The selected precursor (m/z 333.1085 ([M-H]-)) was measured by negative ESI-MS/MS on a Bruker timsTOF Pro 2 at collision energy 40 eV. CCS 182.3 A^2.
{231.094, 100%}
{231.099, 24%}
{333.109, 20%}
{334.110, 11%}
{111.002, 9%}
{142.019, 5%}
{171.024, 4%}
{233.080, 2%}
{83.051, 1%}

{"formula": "C17H19FN2O2S", "precursor_ion": "C17H18FN2O2S-", "fragments": "111.002 C4H3N2S-", "smiles": "COCc1csc(NC(=O)C2(c3ccc(F)cc3)CCCC2)n1", "name": "1-(4-fluorophenyl)-N-[4-(methoxymethyl)-1,3-thiazol-2-yl]cyclopentane-1-carboxamide"}
